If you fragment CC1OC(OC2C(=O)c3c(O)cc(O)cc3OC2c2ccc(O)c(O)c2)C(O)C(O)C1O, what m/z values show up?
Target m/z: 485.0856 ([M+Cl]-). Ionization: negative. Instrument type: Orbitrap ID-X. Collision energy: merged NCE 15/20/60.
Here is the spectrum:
65.0026/10 = C4HO-;
83.0132/5 = C4H3O2-;
107.0132/25 = C6H3O2-;
123.0443/4 = C7H7O2-;
125.0236/30 = C6H5O3-;
150.0314/22 = C8H6O3-;
151.0028/100 = C7H3O4-;
151.0392/37 = C8H7O3-;
152.0106/25 = C7H4O4-;
153.0183/3 = C7H5O4-;
175.0391/6 = C10H7O3-;
177.0184/4 = C9H5O4-;
178.9976/17 = C8H3O5-;
180.0056/9 = C8H4O5-;
199.0393/4 = C12H7O3-;
217.0495/5;
241.0493/4;
285.0396/43 = C15H9O6-;
303.0500/30 = C15H11O7-;
449.1086/77
